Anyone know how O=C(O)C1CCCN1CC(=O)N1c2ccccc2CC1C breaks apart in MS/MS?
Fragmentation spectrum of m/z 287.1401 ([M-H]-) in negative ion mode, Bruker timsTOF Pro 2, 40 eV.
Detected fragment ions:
98.0249 2 <C4H4NO2-> / 110.0608 5 <C6H8NO-> / 116.0502 72 <C8H6N-> / 126.0556 62 <C6H8NO2-> / 130.0660 34 <C9H8N-> / 132.0817 100 <C9H10N->
